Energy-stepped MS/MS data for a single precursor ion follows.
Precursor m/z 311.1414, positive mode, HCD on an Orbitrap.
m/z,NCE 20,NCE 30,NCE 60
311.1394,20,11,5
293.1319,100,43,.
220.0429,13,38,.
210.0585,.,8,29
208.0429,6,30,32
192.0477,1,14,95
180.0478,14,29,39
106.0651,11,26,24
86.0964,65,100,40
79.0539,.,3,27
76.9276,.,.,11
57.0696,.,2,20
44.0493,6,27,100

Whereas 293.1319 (C15H21N2O2S+) is the most intense fragment under gentle conditions, 44.0493 (C2H6N+) prevails under harsh ones.
- Which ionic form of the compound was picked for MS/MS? [M+H]+
- Assigned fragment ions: 293.1319 C15H21N2O2S+; 220.0429 C11H10NO2S+; 210.0585 C10H12NO2S+; 208.0429 C10H10NO2S+; 192.0477 C10H10NOS+; 180.0478 C9H10NOS+; 86.0964 C5H12N+; 57.0696 C4H9+
- Top-ranked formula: C15H22N2O3S
- Candidate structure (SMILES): CCCCNCC(=O)Nc1sc2c(c1C(=O)O)CCCC2
